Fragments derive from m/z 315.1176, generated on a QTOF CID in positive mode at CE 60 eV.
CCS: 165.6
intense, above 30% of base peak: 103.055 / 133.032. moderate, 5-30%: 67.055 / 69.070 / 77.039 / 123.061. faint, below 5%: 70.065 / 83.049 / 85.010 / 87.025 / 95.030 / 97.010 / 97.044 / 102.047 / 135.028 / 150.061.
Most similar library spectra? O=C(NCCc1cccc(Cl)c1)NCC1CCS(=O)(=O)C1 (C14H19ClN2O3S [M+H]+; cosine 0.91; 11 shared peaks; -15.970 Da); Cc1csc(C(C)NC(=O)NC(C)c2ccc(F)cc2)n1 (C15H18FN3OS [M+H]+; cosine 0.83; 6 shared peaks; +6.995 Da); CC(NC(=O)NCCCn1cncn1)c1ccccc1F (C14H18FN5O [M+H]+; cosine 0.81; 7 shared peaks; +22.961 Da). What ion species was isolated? [M+H]+. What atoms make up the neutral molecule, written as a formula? C14H19FN2O3S. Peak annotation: 133.032 C5H9O2S+, 123.061 C8H8F+, 103.055 C8H7+, 77.039 C6H5+, 69.070 C5H9+, 67.055 C5H7+. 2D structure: O=C(NCCc1cccc(F)c1)NCC1CCS(=O)(=O)C1.
